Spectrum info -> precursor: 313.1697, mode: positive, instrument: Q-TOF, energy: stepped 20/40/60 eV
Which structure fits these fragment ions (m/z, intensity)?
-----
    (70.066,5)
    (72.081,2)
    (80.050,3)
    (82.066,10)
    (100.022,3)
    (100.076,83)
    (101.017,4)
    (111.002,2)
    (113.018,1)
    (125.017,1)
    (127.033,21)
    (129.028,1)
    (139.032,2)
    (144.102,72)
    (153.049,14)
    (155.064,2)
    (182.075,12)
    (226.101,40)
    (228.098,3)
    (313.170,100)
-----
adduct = [M+H]+
neutral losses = C4H9NO (morpholine) to 226.101
diagnostic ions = 100.076 = methylene-morpholinium
formula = C14H24N4O2S
groups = alcohol, tertiary amine, aniline nitrogen, piperazine, morpholine, thiazole
smiles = c1csc(N2CCN(CC(O)CN3CCOCC3)CC2)n1
